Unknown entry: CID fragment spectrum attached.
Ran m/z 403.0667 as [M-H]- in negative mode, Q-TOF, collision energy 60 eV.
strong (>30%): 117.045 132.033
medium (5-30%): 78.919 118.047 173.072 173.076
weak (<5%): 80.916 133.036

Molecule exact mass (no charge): 404.0736. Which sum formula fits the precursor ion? C19H20BrN2O3-. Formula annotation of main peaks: 173.072 C10H9N2O-; 132.033 C7H4N2O-; 117.045 C7H5N2-; 78.919 Br-. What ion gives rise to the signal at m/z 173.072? C10H9N2O-. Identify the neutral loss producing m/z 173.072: C9H11BrO2. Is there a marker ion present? 78.919 = bromide. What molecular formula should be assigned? C19H21BrN2O3. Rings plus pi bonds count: 10. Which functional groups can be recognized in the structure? lactam, methoxy, aniline nitrogen, benzene ring, aryl bromide. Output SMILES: c12ccccc1N(Cc1cc(Br)c(OC)c(OC)c1)CC(C)C(=O)N2.
